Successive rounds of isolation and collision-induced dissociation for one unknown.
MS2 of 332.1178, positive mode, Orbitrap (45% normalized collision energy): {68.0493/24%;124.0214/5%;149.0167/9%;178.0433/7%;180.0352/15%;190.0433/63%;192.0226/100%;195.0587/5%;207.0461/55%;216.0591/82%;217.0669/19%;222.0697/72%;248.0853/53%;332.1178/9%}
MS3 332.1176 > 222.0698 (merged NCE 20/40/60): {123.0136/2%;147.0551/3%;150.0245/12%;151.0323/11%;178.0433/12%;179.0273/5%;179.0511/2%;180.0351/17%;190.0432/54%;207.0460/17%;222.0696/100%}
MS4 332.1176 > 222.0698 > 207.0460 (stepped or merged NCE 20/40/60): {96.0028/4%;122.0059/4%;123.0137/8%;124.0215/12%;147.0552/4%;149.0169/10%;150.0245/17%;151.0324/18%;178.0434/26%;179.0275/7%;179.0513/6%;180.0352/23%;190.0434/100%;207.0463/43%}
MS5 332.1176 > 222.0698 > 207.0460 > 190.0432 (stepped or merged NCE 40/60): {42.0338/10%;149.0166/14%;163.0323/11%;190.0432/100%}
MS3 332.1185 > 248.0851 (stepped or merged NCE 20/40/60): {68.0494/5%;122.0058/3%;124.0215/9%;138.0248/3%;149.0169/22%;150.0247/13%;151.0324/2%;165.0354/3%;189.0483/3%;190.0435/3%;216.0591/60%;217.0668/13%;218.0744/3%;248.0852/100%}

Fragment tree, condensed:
C15H18N5O2S+ -(C5H6N2O)-> C10H12N3OS+ -(CH3)-> C9H9N3OS+ -(HO)-> C9H8N3S+
C15H18N5O2S+ -(C3H4N2O)-> C12H14N3OS+
Ion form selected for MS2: [M+H]+
Formula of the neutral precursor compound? C15H17N5O2S
Structure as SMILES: COC1CC(c2nnc(C)o2)N(c2ncnc3sc(C)cc23)C1
